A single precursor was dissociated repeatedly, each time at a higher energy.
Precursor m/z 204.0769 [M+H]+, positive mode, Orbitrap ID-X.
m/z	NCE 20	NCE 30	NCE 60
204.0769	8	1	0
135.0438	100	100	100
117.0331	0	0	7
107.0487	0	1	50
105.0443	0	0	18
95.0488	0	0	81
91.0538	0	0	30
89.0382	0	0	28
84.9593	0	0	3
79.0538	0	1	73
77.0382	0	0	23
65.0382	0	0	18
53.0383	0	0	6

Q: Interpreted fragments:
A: 135.0438 C8H7O2+, 107.0487 C7H7O+, 95.0488 C6H7O+, 91.0538 C7H7+, 89.0382 C7H5+, 79.0538 C6H7+, 77.0382 C6H5+
Q: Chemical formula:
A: C10H9N3O2
Q: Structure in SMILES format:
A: C(c1cccc(C(=O)O)c1)n1ccnn1
